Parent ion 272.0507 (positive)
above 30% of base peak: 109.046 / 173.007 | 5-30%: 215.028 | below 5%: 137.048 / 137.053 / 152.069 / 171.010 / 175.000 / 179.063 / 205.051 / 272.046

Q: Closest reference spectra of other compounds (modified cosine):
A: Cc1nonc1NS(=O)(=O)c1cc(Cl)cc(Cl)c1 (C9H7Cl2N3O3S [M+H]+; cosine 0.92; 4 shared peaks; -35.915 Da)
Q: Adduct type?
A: [M+H]+
Q: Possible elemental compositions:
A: C10H10FN3O3S (+2.7 ppm), C7H8F3N3O5 (+6.7 ppm), C13H9N3O2S (+6.9 ppm), C12H8F3NO3 (-8.1 ppm), C7H14FN3O3S2 (-9.7 ppm); 35 CHNOPSFCl formulas within 10 ppm
Q: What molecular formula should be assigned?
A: C10H10FN3O3S
Q: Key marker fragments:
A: 109.046 = fluorobenzyl
Q: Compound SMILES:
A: Cc1nonc1NS(=O)(=O)c1cccc(F)c1C
Q: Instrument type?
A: Bruker timsTOF Pro 2
Q: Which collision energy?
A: 20 eV
Q: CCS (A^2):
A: 153.3
